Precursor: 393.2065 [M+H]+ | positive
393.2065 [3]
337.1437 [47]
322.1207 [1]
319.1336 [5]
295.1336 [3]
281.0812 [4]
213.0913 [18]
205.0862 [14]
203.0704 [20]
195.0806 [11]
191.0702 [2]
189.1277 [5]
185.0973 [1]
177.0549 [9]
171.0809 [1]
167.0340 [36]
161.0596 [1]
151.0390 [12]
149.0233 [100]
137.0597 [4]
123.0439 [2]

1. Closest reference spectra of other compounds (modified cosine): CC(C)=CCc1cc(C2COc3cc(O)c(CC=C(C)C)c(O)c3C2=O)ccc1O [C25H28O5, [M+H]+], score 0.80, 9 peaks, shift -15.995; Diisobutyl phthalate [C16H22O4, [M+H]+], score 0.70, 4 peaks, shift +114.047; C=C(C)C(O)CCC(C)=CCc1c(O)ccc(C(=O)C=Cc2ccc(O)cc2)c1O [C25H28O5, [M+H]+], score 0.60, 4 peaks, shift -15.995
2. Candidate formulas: C25H28O4 (+1.2 ppm), C11H31ClFN8O2P (+3.1 ppm), C17H32F4O3S (-4.1 ppm); 39 CHNOPSFCl formulas within 5 ppm
3. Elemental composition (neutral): C25H28O4
4. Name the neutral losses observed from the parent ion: C4H8 (butene) to 337.1437
5. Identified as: Glabrol
6. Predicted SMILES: CC(C)=CCc1cc(C2CC(=O)c3ccc(O)c(CC=C(C)C)c3O2)ccc1O
7. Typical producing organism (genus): Glycyrrhiza
8. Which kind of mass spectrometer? Orbitrap ID-X
9. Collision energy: 30% (normalized)
